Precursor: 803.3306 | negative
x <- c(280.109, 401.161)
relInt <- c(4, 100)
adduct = [2M-H]-
neutral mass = 402.1692
formula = C23H22N4O3
fragments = 401.161 C23H21N4O3-; 280.109 C16H14N3O2-
rdbe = 15
groups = amide, benzene ring, pyrimidine
smiles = O=C(NC(CC(=O)N1CCc2nc[nH]c(=O)c2C1)c1ccccc1)c1ccccc1
name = N-(3-oxo-3-{4-oxo-3H,4H,5H,6H,7H,8H-pyrido[4,3-d]pyrimidin-6-yl}-1-phenylpropyl)benzamide
instrument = Bruker timsTOF Pro 2
collision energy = 40 eV
ccs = 275.2
